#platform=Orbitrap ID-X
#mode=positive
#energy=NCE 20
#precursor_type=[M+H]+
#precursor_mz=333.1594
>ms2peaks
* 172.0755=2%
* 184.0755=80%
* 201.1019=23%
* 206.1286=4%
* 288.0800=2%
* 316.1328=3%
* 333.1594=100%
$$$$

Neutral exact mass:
332.1525
State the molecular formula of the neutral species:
C21H20N2O2
Report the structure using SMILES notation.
Cc1cccc(CC(=O)NCc2cccc(Oc3ccccn3)c2)c1
What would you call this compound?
2-(3-methylphenyl)-N-{[3-(pyridin-2-yloxy)phenyl]methyl}acetamide
